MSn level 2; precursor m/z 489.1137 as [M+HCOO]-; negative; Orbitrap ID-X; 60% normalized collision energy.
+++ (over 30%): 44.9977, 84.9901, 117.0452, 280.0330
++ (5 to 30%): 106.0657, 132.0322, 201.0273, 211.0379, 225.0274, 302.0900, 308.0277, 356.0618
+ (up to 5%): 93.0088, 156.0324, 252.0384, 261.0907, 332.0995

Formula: C20H15F3N6O3
Fragments: 106.0657 C7H8N-; 84.9901 CF3O-
Rdbe: 15
Smiles: CN(C(=O)Cn1cnc2c(nnn2-c2ccc(OC(F)(F)F)cc2)c1=O)c1ccccc1
